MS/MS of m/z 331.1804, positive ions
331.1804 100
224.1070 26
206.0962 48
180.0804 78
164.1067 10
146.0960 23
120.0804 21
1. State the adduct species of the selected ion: [M+H]+
2. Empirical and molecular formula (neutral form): C22H22N2O
3. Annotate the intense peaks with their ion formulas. 224.1070 C15H14NO+, 206.0962 C15H12N+, 180.0804 C13H10N+, 164.1067 C10H14NO+, 146.0960 C10H12N+, 120.0804 C8H10N+
4. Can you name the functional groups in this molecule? alcohol; aniline nitrogen; benzene ring; indole
5. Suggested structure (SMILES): Cc1ccc(NCC(O)Cn2c3ccccc3c3ccccc32)cc1
6. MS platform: Orbitrap ID-X
7. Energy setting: NCE 20
